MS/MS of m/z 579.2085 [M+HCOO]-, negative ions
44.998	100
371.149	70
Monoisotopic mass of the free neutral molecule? 534.2101. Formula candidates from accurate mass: C27H34O11 (+0.3 ppm), C31H32ClF5 (-1.8 ppm), C25H35F4N2O2PS (+1.9 ppm), C17H34F3N8O4PS (-2.0 ppm), C20H32ClFN8O6 (-2.7 ppm); 218 CHNOPSFCl formulas within 5 ppm. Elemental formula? C27H34O11. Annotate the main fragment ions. 371.149 C21H23O6-, 44.998 CHO2-. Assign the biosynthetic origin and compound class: Shikimates and Phenylpropanoids / Lignans / Furofuranoid lignans. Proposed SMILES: COc1ccc(C2OCC3C(c4ccc(OC5OC(CO)C(O)C(O)C5O)c(OC)c4)OCC23)cc1OC. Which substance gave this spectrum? Phillyrin. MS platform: Orbitrap ID-X. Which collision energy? NCE 20.
